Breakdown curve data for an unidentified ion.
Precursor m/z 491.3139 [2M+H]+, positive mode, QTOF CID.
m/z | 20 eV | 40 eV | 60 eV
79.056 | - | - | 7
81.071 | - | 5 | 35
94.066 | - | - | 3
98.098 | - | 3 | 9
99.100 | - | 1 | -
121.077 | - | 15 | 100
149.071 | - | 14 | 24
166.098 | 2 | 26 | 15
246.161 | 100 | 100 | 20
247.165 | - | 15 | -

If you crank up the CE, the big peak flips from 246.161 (C14H20N3O+) to 121.077 (C7H9N2+).
{"fragments": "246.161 C14H20N3O+, 166.098 C8H12N3O+, 149.071 C8H9N2O+, 121.077 C7H9N2+, 81.071 C6H9+", "formula": "C14H19N3O", "smiles": "O=C(NC1CC2CC2C1)C1CCc2cn[nH]c2C1"}
